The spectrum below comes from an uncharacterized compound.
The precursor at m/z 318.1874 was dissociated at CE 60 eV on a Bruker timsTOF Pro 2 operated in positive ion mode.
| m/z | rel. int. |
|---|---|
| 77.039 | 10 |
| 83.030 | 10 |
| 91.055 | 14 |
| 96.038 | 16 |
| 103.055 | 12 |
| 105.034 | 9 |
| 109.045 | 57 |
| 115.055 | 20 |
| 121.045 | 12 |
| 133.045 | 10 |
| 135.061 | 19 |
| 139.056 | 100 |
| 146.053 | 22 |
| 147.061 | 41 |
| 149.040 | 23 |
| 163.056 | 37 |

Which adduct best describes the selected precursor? [M+H-H2O]+
State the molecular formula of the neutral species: C19H26FNO3
Elucidated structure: COc1cccc(C2CCN(C(=O)CC(C)(O)C3CC3)CC2)c1F
Proposed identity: 3-cyclopropyl-1-[4-(2-fluoro-3-methoxyphenyl)piperidin-1-yl]-3-hydroxybutan-1-one
